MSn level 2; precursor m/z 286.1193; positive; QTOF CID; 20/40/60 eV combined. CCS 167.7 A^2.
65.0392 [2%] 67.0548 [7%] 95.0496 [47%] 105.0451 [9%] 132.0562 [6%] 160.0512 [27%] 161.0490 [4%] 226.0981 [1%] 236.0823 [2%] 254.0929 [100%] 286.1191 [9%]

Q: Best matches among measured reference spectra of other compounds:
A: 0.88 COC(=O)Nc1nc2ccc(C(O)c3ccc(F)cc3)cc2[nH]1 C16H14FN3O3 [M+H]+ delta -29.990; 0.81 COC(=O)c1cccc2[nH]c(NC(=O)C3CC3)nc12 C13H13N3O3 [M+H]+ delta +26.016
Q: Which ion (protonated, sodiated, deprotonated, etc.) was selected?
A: [M+H]+
Q: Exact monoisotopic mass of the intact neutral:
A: 285.1113
Q: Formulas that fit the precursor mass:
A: C15H15N3O3 (+2.4 ppm), C13H17F2N3S (+3.2 ppm), C13H20NO4P (-3.4 ppm), C9H17F2N3O5 (-5.6 ppm); 28 CHNOPSFCl formulas within 10 ppm
Q: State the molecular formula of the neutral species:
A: C15H15N3O3
Q: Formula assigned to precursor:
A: C15H16N3O3+
Q: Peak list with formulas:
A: 254.0929 C14H12N3O2+; 160.0512 C8H6N3O+; 132.0562 C7H6N3+; 95.0496 C6H7O+; 67.0548 C5H7+
Q: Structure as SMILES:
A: COC(=O)c1cccc2[nH]c(NC(=O)C3=CCCC3)nc12
